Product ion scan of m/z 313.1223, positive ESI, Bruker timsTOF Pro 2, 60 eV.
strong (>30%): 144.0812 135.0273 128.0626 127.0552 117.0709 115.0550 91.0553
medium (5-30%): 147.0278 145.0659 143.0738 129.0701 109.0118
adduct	[M+H]+
neutral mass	312.1144
diagnostic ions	91.0553 = benzyl/tropylium
formula	C14H20N2O4S
smiles	COC(=O)C1CN(S(=O)(=O)N(C)C)CC1c1ccccc1
